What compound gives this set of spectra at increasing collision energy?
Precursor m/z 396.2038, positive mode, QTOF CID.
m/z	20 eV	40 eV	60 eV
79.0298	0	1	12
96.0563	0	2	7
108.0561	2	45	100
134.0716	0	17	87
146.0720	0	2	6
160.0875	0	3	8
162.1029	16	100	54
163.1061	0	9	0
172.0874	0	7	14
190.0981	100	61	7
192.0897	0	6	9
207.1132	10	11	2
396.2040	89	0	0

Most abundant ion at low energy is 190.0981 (C10H12N3O+); at high energy it is 108.0561 (C5H6N3+).
What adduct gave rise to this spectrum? [M+H]+. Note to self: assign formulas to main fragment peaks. 207.1132 C11H15N2O2+, 190.0981 C10H12N3O+, 172.0874 C10H10N3+, 162.1029 C9H12N3+, 134.0716 C7H8N3+, 108.0561 C5H6N3+, 79.0298 C4H3N2+. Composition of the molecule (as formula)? C21H25N5O3. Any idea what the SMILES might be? COc1ccc(NC(=O)C2CCN(c3ncccn3)CC2)cc1N1CCCC1=O. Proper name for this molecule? N-[4-methoxy-3-(2-oxopyrrolidin-1-yl)phenyl]-1-(pyrimidin-2-yl)piperidine-4-carboxamide.
